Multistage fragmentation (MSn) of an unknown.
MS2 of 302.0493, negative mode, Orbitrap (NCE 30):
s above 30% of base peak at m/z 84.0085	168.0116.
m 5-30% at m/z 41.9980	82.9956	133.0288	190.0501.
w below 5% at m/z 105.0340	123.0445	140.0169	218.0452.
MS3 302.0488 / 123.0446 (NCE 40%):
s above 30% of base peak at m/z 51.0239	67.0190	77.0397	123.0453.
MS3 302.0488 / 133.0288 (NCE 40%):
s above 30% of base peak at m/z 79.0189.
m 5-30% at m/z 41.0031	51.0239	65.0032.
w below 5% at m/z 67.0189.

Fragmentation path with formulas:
C15H12NO4S-, minus C7H7NO2S gives C8H5O2-
1. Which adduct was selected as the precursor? [M-H]-
2. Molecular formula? C15H13NO4S
3. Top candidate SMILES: O=C(NCC(O)c1ccc(-c2ccco2)o1)c1cccs1
